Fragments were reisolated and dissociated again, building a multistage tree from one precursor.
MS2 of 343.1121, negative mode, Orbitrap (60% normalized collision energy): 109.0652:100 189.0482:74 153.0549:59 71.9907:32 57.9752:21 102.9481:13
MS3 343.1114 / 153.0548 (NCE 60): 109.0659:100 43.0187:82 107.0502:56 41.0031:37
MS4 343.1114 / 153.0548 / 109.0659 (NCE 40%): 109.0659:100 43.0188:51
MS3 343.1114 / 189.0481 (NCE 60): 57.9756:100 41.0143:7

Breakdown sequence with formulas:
C18H19N2O3S-, minus C10H10N2S gives C8H9O3-, minus CO2 gives C7H9O-
C18H19N2O3S-, minus C8H10O3 gives C10H9N2S-
What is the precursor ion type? [M-H]-. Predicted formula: C18H20N2O3S. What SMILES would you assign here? Cc1ccc(-c2csc(NC(=O)C3CCCCC3C(=O)O)n2)cc1.
